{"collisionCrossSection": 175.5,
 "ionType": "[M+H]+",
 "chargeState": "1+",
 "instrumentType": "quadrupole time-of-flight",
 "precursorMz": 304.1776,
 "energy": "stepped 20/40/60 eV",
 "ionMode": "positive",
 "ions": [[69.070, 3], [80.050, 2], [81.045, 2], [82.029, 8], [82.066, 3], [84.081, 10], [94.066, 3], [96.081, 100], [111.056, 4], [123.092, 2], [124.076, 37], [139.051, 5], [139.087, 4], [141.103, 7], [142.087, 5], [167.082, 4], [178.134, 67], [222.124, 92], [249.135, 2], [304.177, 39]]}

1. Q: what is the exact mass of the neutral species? 303.1695
2. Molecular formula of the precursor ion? C15H22N5O2+
3. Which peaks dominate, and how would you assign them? 222.124 C11H16N3O2+, 178.134 C10H16N3+, 141.103 C7H13N2O+, 139.051 C6H7N2O2+, 124.076 C7H10NO+, 96.081 C6H10N+, 84.081 C5H10N+, 82.029 C4H4NO+
4. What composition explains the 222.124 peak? C11H16N3O2+
5. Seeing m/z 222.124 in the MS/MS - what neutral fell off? C4H6N2
6. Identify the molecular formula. C15H21N5O2
7. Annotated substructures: amide, tertiary amine, pyrrolidine, pyrazole
8. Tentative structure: Cc1cnn(CC2CCCN2CC(=O)Nc2cc(C)no2)c1
9. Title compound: N-(3-methyl-1,2-oxazol-5-yl)-2-{2-[(4-methyl-1H-pyrazol-1-yl)methyl]pyrrolidin-1-yl}acetamide
